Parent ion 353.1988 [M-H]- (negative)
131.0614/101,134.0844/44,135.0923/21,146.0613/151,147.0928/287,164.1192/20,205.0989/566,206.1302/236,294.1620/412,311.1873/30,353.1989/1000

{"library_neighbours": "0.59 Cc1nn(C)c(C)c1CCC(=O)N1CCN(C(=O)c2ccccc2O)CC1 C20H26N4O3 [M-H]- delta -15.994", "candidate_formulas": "C13H26N10S (-0.5 ppm), C20H26N4O2 (+1.4 ppm), C13H31FN6S2 (+7.1 ppm), C17H30N4O2S (-8.1 ppm), C8H23F5N10 (+9.4 ppm); 40 CHNOPSFCl formulas within 10 ppm", "formula": "C20H26N4O2", "precursor_ion": "C20H25N4O2-", "fragments": "294.1620 C18H20N3O-, 206.1302 C11H16N3O-, 205.0989 C11H13N2O2-, 147.0928 C9H11N2-, 146.0613 C9H8NO-", "groups": "amide; benzene ring; pyrrolidine; pyrazole", "smiles": "CC(=O)NC(CC(=O)N1CCCC1c1c(C)n[nH]c1C)c1ccccc1", "instrument": "Bruker timsTOF Pro 2", "collision_energy": "stepped 20/40/60 eV", "ccs": "184.3"}
